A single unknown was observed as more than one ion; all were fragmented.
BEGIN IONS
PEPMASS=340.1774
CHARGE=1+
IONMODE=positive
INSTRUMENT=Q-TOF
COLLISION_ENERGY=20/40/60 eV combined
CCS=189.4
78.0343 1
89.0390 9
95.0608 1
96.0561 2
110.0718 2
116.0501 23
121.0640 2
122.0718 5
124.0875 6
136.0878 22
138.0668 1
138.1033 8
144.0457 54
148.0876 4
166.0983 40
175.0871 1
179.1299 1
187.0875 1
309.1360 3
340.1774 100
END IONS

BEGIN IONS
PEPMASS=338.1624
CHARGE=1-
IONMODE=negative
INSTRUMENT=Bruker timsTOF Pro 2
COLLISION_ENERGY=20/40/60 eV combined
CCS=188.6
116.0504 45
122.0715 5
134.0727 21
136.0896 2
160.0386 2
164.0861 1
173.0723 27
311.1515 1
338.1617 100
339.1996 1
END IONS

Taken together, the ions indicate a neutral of 339.1701 from 340.1774 as [M+H]+; 339.1697 from 338.1624 as [M-H]-.
formula: C18H21N5O2
fragments: from the [M+H]+ precursor, 166.0983 C8H12N3O+, 144.0457 C9H6NO+, 136.0878 C7H10N3+, 116.0501 C8H6N+, 89.0390 C7H5+
smiles: c1(C(=O)N(C)CC2OCCC2c2nc(C)n[nH]2)ccc(C)c(C#N)c1
